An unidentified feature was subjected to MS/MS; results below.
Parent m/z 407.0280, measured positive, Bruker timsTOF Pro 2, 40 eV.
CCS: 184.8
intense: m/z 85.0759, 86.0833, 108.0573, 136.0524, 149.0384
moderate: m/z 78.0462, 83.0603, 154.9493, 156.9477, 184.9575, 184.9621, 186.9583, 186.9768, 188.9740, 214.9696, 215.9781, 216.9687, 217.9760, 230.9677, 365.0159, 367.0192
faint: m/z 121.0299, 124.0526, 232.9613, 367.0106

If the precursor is [M+H]+, then M = 407.0280 - 1.0073 = 406.0207 Da.
Allowing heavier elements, C14H19BrN2O5S fits at +2.3 ppm (RDBE 6).
Assign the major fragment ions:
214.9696 C8H8BrO2+, loss of C6H12N2O3S
136.0524 C8H8O2+, loss of C6H12BrN2O3S
108.0573 C7H8O+, loss of C7H12BrN2O4S
86.0833 C4H10N2+, loss of C10H10BrO5S
85.0759 C4H9N2+, loss of C10H11BrO5S
Which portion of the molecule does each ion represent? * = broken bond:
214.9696 *c1cc(OC)c(Br)cc1OC
136.0524 *c1cc(OC)c(*)cc1OC
86.0833 *N1CCN(*)CC1
85.0759 *N1CCN(*)CC1
Formula C14H19BrN2O5S - structure COc1cc(S(=O)(=O)N2CCN(C(C)=O)CC2)c(OC)cc1Br.
